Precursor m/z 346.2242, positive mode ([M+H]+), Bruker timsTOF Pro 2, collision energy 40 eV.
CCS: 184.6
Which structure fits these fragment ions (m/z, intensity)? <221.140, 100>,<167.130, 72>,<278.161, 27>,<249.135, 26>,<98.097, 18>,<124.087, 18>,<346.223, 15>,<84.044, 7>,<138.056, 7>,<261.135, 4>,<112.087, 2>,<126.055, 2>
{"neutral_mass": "345.2165", "precursor_ion": "C18H28N5O2+", "fragments": "278.161 C13H20N5O2+, 249.135 C12H17N4O2+, 221.140 C11H17N4O+, 167.130 C8H15N4+, 98.097 C6H12N+", "formula": "C18H27N5O2", "rdbe": "8", "groups": "amide; lactam", "smiles": "CC(C)c1nnc2n1CCN(C(=O)C1CC(=O)N(C3CCCC3)C1)C2", "name": "1-cyclopentyl-4-[3-(propan-2-yl)-5H,6H,7H,8H-[1,2,4]triazolo[4,3-a]pyrazine-7-carbonyl]pyrrolidin-2-one"}
